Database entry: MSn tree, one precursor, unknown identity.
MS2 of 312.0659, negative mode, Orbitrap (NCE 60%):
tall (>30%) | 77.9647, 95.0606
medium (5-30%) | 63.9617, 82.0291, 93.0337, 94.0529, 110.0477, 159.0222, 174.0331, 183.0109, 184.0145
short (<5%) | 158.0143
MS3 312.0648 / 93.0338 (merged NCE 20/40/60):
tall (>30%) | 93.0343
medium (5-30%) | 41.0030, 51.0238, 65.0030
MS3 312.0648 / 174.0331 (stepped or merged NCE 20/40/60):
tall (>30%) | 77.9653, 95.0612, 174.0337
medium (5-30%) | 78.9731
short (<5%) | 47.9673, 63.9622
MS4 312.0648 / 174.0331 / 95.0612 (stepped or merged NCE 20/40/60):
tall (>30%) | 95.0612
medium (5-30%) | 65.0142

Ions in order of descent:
C12H14N3O5S-, minus C6H9N3O4S gives C6H5O-
C12H14N3O5S-, minus C7H6O3 gives C5H8N3O2S-, minus HNO2S gives C5H7N2-
{"adduct": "[M-H]-", "formula": "C12H15N3O5S", "smiles": "Cc1n[nH]c(C)c1S(=O)(=O)NCc1cc(C(=O)O)c(C)o1"}
